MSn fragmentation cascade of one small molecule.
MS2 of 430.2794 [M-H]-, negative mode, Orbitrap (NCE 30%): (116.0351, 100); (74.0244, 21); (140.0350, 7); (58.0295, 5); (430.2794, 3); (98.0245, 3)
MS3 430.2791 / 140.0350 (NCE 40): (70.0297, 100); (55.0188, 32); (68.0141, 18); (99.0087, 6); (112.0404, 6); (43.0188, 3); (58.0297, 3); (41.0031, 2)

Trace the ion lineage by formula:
C22H40NO7-, minus C16H34O4 gives C6H6NO3-
Best-fit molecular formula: C22H41NO7
Chemotaxonomic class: Fatty Acyls / Fatty acids and conjugates
Q: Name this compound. Fumifungin
Structure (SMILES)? CCCCCCC(O)CCCCCCC=CC(O)C(OC(C)=O)C(O)C(N)C(=O)O
